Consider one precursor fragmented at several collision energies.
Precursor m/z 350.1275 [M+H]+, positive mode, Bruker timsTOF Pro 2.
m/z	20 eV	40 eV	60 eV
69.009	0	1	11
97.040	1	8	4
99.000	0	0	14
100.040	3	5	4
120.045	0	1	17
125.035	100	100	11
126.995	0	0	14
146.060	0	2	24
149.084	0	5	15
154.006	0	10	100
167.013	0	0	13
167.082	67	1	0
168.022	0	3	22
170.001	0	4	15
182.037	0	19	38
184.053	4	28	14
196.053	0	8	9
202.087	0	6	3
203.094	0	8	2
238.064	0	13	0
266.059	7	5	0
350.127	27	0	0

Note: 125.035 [C5H5N2O2+] is the top peak at low CE, replaced by 154.006 [C7H5ClNO+] once the energy is high.
FRAGMENTS: 238.064 C12H13ClNO2+; 184.053 C9H11ClNO+; 182.037 C9H9ClNO+; 170.001 C7H5ClNO2+; 168.022 C8H7ClNO+; 167.082 C8H11N2O2+; 154.006 C7H5ClNO+; 146.060 C9H8NO+
FORMULA: C17H20ClN3O3
SMILES: CC1CN(C(=O)CCc2nc(C(C)C)no2)c2cccc(Cl)c2O1
